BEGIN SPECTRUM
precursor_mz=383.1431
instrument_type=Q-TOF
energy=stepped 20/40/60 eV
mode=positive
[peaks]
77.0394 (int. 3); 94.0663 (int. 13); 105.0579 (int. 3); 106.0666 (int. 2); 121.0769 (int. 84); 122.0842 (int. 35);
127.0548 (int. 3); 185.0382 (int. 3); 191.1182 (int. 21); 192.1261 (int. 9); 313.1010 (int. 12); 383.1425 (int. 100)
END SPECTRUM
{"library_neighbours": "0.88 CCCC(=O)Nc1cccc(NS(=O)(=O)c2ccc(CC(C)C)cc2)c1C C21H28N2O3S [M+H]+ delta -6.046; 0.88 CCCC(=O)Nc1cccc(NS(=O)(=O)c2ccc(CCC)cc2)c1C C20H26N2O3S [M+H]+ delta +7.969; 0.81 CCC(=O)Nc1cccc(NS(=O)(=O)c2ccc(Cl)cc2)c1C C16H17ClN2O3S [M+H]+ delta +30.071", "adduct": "[M+H]+", "formula": "C21H22N2O3S", "rdbe": "12", "name": "N-[2-methyl-3-(naphthalene-2-sulfonamido)phenyl]butanamide", "smiles": "CCCC(=O)Nc1cccc(NS(=O)(=O)c2ccc3ccccc3c2)c1C"}
